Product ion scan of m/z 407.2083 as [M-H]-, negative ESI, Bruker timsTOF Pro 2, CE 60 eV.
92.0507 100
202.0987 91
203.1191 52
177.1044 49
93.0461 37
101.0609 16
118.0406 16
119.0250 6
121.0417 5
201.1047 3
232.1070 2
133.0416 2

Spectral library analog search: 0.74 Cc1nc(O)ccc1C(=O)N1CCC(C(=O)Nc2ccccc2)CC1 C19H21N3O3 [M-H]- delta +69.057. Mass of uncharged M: 408.2161. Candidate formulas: C23H28N4O3 (-1.4 ppm), C20H35ClF2N2S (-5.3 ppm), C22H33ClN2O3 (-5.9 ppm), C20H31F3O5 (+7.9 ppm), C18H36N2O4S2 (+9.6 ppm); 79 CHNOPSFCl formulas within 10 ppm. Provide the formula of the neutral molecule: C23H28N4O3. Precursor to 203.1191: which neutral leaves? C11H12N2O2. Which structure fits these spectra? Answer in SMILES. CC(C)(C)C(=O)Nc1ccncc1C(=O)N1CCC(C(=O)Nc2ccccc2)CC1. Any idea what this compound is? 1-[4-(2,2-dimethylpropanamido)pyridine-3-carbonyl]-N-phenylpiperidine-4-carboxamide.
